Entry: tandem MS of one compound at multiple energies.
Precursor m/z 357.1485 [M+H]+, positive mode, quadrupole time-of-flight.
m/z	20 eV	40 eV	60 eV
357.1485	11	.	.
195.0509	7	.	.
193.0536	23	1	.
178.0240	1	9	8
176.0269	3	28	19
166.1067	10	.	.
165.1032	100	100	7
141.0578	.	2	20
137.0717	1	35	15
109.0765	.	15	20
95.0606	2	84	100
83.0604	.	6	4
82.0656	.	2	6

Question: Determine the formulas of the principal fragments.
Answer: 193.0536 C10H10ClN2+; 176.0269 C10H7ClN+; 141.0578 C10H7N+; 137.0717 C7H9N2O+; 109.0765 C6H9N2+; 95.0606 C5H7N2+
Question: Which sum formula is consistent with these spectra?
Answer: C19H21ClN4O
Question: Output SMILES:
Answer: Cn1cc(C2OCCCC2NCc2cc(Cl)cc3cccnc23)cn1
Question: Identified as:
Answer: (2R,3S)-N-[(6-chloroquinolin-8-yl)methyl]-2-(1-methyl-1H-pyrazol-4-yl)oxan-3-amine
